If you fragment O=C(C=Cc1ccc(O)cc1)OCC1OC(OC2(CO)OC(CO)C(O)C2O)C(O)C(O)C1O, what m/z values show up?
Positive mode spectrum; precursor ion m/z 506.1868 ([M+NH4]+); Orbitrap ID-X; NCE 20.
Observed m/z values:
147.0440 100 C9H7O2+
165.0547 11 C9H9O3+
309.0967 49 C15H17O7+
327.1071 10 C15H19O8+
